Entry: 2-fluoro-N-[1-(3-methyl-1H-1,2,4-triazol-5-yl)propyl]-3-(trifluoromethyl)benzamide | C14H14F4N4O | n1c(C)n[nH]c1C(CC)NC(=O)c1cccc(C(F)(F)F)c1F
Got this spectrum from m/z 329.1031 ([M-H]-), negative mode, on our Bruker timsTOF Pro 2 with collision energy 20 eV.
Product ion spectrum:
big peaks (>30%)	122.0729	291.0879	309.0975
mid-size peaks (5-30%)	206.0221	268.0711	280.0571
small peaks (<5%)	163.0171	329.1026
CCS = 174.6
